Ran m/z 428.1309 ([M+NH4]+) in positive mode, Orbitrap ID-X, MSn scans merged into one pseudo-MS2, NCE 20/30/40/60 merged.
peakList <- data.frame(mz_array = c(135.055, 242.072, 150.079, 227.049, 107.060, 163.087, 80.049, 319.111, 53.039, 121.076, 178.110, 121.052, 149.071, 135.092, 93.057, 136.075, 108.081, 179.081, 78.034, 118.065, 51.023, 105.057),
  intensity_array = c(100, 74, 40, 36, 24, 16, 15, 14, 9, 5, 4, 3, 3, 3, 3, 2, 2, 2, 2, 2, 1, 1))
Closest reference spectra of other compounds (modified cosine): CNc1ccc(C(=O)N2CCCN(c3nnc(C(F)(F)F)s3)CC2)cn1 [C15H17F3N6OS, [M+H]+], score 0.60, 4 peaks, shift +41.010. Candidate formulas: C18H22N2O5S2 (+0.1 ppm), C16H19ClF4N4S (+3.8 ppm), C12H24FO12P (-4.6 ppm); 119 CHNOPSFCl formulas within 5 ppm. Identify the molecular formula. C18H22N2O5S2. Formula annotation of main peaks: 319.111 C16H19N2O3S+, 227.049 C9H11N2O3S+, 178.110 C10H14N2O+, 163.087 C9H11N2O+, 150.079 C8H10N2O+, 135.055 C7H7N2O+, 121.076 C7H9N2+, 107.060 C6H7N2+. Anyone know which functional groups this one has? methoxy, aniline nitrogen, sulfonamide, benzene ring. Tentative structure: COc1ccc(N2CCCS2(=O)=O)cc1NS(=O)(=O)c1ccc(C)cc1C.
